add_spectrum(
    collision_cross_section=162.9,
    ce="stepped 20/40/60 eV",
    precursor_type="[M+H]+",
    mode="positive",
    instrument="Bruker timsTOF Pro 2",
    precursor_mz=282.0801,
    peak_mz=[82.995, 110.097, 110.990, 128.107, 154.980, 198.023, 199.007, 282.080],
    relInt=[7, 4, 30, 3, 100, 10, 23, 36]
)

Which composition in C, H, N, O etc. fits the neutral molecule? C13H15NO4S
Compound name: 5-{octahydrocyclopenta[b][1,4]oxazine-4-carbonyl}thiophene-2-carboxylic acid
SMILES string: O=C(O)c1ccc(C(=O)N2CCOC3CCCC32)s1
